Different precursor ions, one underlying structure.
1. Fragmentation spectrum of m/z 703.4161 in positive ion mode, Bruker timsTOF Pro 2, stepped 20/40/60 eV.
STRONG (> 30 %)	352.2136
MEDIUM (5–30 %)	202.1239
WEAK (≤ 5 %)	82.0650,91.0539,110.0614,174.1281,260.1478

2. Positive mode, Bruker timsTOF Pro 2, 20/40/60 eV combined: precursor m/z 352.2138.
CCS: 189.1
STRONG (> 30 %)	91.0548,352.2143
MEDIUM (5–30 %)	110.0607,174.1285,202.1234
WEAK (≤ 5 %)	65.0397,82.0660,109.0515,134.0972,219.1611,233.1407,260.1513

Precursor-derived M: 351.2044 from 703.4161 as [2M+H]+; 351.2065 from 352.2138 as [M+H]+.
{"formula": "C20H25N5O", "fragments": "from the [2M+H]+ precursor, 352.2136 C20H26N5O+, 202.1239 C13H16NO+, 174.1281 C12H16N+", "smiles": "CC(C)n1cc(C#N)c(NC(=O)C2CCCN(Cc3ccccc3)C2)n1"}
